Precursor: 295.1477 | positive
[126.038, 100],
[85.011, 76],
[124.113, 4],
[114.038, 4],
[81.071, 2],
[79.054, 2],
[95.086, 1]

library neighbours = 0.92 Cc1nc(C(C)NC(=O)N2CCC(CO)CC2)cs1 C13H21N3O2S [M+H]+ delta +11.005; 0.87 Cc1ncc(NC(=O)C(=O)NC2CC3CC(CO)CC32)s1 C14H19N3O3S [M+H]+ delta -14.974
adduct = [M+H]+
formula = C15H22N2O2S
fragments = 126.038 C6H8NS+; 124.113 C8H14N+; 114.038 C5H8NS+
smiles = Cc1nc(C)c(CN2C(C(=O)O)CC3CCCCC32)s1
instrument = Bruker timsTOF Pro 2
collision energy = 60 eV
ccs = 165.5
